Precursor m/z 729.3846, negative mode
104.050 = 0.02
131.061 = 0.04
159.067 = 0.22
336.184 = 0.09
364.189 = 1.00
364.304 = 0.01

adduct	[2M-H]-
formula	C19H23N7O
smiles	Cn1nc(C2CCCCC2)cc1NC(=O)Cc1ccc(-n2cnnn2)cc1
instrument	Bruker timsTOF Pro 2
collision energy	40 eV
ccs	278.0
